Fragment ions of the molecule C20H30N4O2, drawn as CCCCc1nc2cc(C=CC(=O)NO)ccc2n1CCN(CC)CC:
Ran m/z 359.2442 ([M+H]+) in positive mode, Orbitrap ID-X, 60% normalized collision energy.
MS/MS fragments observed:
ABUNDANT, above 30% of base peak	72.0806 [C4H10N+]	100.1118 [C6H14N+]
LESS ABUNDANT, 5-30%	44.0494 [C2H6N+]
